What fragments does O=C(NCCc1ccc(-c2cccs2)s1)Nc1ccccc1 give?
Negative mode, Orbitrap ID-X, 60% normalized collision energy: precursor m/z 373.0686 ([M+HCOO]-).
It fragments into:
    Peak m/z            I   annotation
======================================
     41.9980           19         CNO-
     44.9976          100
     92.0499           17       C6H6N-
